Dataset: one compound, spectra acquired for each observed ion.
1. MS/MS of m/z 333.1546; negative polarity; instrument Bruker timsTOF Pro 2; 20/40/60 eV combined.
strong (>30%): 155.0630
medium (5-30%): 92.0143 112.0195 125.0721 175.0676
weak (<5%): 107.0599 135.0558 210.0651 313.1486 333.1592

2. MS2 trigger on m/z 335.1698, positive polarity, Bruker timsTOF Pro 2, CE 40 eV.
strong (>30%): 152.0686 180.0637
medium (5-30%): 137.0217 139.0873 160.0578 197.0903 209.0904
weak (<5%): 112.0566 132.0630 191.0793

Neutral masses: 334.1619 from 333.1546 as [M-H]-; 334.1625 from 335.1698 as [M+H]+.
- So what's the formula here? C14H21F3N4O2
- Give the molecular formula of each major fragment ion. from the [M-H]- precursor, 155.0630 C7H8FN2O-, 135.0558 C7H7N2O-, 125.0721 C6H9N2O-, 107.0599 C6H7N2-, 92.0143 C5H2NO-
- SMILES: CC(C)c1noc(CCNC(=O)C2CN(C)CC2C(F)(F)F)n1
